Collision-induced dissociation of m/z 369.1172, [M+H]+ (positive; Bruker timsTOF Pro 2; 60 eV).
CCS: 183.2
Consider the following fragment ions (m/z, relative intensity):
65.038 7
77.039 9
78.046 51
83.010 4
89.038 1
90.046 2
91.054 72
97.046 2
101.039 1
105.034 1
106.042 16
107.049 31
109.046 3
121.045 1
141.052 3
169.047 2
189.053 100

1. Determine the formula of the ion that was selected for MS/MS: C16H16F3N4O3+
2. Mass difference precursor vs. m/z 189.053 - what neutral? C7H8N4O2
3. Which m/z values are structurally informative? 91.054 = benzyl/tropylium; 77.039 = phenyl
4. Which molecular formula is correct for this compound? C16H15F3N4O3
5. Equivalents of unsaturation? 10
6. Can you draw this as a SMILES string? Cn1c(=O)c2c(ncn2Cc2cccc(OCC(F)(F)F)c2)n(C)c1=O
7. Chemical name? 1,3-dimethyl-7-{[3-(2,2,2-trifluoroethoxy)phenyl]methyl}-2,3,6,7-tetrahydro-1H-purine-2,6-dione
